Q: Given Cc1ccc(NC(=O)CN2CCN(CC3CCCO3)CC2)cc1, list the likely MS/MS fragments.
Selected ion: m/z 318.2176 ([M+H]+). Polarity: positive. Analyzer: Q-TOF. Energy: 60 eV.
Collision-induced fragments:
minor	70.066 94.065 168.127
intermediate	83.061 113.108 124.100
dominant	97.077 98.085
